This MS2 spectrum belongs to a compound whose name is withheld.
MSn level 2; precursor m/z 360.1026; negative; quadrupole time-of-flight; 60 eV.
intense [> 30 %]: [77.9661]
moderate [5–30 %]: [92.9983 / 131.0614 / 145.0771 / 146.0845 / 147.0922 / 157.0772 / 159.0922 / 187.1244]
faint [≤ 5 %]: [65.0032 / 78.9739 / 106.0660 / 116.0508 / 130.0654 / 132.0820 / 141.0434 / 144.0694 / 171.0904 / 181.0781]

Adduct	[M-H-H2O]-
Neutral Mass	379.1202
Precursor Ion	C17H18N3O4S-
Fragments	147.0922 C9H11N2-, 145.0771 C9H9N2-, 131.0614 C8H7N2-, 130.0654 C9H8N-, 77.9661 NO2S-
Formula	C17H21N3O5S
Rdbe	9
Groups	carboxylic acid; sulfonamide; benzene ring; pyrazole
Name	3-methyl-4-{[5-methyl-1-(oxan-4-yl)-1H-pyrazol-4-yl]sulfamoyl}benzoic acid
Smiles	Cc1cc(C(=O)O)ccc1S(=O)(=O)Nc1cnn(C2CCOCC2)c1C
